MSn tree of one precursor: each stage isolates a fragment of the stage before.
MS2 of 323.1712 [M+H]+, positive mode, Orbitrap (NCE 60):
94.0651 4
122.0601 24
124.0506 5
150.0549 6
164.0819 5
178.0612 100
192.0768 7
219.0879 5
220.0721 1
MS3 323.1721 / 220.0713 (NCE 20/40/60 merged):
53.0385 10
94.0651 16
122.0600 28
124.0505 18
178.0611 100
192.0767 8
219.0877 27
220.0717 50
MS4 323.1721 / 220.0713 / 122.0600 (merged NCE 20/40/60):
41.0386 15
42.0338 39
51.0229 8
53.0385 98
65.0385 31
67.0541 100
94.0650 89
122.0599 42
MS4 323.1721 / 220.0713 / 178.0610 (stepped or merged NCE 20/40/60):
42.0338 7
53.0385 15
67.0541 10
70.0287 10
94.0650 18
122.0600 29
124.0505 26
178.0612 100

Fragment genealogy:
C15H23N4O4+, minus C5H13NO gives C10H10N3O3+, minus C3H2N2O2 gives C7H8NO+
C15H23N4O4+, minus C5H13NO gives C10H10N3O3+, minus C2H2O gives C8H8N3O2+
- what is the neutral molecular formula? C15H22N4O4
- Deduced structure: Cc1[nH]c2cc(=O)[nH]n2c(=O)c1CCC(=O)NC(CO)C(C)C
